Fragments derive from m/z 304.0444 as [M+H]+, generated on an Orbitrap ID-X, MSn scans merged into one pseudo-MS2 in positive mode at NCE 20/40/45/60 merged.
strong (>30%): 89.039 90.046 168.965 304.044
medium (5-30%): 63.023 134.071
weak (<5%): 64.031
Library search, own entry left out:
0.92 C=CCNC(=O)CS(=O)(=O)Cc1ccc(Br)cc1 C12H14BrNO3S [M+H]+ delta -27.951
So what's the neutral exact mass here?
303.0371
Formula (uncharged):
C14H14BrN3
What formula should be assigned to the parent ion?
C14H15BrN3+
Calculate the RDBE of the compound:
9
What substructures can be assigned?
benzene ring; pyrimidine; aryl bromide
Please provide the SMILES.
Brc1cccc(CNc2ccnc(C3CC3)n2)c1
